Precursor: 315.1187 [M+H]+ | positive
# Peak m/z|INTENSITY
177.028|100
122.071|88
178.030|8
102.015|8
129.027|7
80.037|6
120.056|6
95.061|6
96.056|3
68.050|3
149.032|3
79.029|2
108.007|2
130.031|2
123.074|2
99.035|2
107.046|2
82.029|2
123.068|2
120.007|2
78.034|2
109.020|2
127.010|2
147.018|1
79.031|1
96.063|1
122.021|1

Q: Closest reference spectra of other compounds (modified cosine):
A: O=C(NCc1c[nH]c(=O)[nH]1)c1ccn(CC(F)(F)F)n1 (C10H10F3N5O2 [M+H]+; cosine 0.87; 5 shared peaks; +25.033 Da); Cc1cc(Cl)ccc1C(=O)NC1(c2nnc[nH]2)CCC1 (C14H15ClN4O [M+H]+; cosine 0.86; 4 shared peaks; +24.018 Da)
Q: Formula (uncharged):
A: C12H13F3N6O
Q: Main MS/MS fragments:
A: 177.028 C6H4F3N2O+; 122.071 C6H8N3+; 120.056 C6H6N3+; 95.061 C5H7N2+; 80.037 C4H4N2+
Q: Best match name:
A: 1-methyl-N-{5H,6H,7H,8H-[1,2,4]triazolo[1,5-a]pyridin-8-yl}-3-(trifluoromethyl)-1H-pyrazole-5-carboxamide
Q: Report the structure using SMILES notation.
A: Cn1nc(C(F)(F)F)cc1C(=O)NC1CCCn2ncnc21
Q: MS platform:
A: Bruker timsTOF Pro 2
Q: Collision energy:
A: 60 eV
Q: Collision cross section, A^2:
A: 173.0
